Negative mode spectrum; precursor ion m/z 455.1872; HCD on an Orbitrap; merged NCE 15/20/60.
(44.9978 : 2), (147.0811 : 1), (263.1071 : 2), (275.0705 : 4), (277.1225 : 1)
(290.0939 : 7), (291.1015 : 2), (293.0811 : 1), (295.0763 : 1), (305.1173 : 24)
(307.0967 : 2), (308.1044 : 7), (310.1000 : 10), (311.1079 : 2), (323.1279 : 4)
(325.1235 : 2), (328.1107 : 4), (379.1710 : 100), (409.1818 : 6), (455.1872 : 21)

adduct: [M+HCOO]-
candidate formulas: C11H30ClF2N8O2P (+1.0 ppm), C22H28F2O5 (-3.6 ppm), C26H23FN4 (-4.1 ppm); 60 CHNOPSFCl formulas within 5 ppm
formula: C22H28F2O5
fragments: 409.1818 C22H27F2O5-, 379.1710 C21H25F2O4-
rdbe: 8
class: Hydroxysteroids
smiles: CC1CC2C3CC(F)C4=CC(=O)C=CC4(C)C3(F)C(O)CC2(C)C1(O)C(=O)CO
